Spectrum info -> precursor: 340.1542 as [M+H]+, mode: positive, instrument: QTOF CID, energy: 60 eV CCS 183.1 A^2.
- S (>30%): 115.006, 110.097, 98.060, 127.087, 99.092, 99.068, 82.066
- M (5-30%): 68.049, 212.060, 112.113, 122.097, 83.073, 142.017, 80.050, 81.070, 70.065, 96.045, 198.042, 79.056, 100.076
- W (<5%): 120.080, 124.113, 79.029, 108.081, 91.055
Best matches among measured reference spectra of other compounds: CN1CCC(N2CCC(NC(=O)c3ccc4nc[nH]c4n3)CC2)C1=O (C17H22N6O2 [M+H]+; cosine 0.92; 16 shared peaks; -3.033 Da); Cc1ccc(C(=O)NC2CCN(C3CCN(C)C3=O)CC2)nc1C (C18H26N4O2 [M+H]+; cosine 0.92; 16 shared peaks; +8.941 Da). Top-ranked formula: C15H22ClN5O2. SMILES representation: CN1CCC(N2CCC(NC(=O)Cn3cc(Cl)cn3)CC2)C1=O. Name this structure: 2-(4-chloro-1H-pyrazol-1-yl)-N-[1-(1-methyl-2-oxopyrrolidin-3-yl)piperidin-4-yl]acetamide.
